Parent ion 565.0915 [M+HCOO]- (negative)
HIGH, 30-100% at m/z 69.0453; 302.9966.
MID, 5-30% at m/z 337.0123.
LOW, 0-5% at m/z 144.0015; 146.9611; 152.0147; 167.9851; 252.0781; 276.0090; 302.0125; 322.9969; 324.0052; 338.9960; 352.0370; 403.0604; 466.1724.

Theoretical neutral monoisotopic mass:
520.0937
Molecular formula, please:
C21H18ClF5N4O4
Q: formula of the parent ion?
C22H19ClF5N4O6-
Anyone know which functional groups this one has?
amide, alcohol, benzene ring, trifluoromethyl, aryl fluoride, aryl chloride
Annotated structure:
CCn1c(CO)nn(-c2cc(OC(C)C(F)(F)F)c(C(=O)Nc3c(F)cccc3Cl)cc2F)c1=O
MS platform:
Orbitrap ID-X
Which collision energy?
NCE 60
